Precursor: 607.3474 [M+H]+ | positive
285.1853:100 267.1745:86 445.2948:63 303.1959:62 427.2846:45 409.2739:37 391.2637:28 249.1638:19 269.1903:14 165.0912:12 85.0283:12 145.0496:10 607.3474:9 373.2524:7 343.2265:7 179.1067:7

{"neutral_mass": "606.3404", "formula": "C33H50O10", "fragments": "445.2948 C27H41O5+; 427.2846 C27H39O4+; 409.2739 C27H37O3+; 391.2637 C27H35O2+; 303.1959 C19H27O3+; 285.1853 C19H25O2+; 267.1745 C19H23O+; 249.1638 C19H21+", "class": "Lipids and lipid-like molecules > Steroids and steroid derivatives > Steroidal glycosides", "np_class": "Terpenoids / Steroids", "groups": "alcohol, glycoside, steroid-type tetracycle", "smiles": "C=C(CCC1=C(C)C2C(CC3C4CC=C5CC(O)CC(O)C5(C)C4C(O)CC32C)O1)COC1OC(CO)C(O)C(O)C1O", "name": "(1beta,3beta,9xi,11alpha,14xi)-1,3,11-Trihydroxyfurosta-5,20(22),25-trien-27-yl beta-D-glucopyranoside", "instrument": "Orbitrap ID-X", "collision_energy": "NCE 20%"}
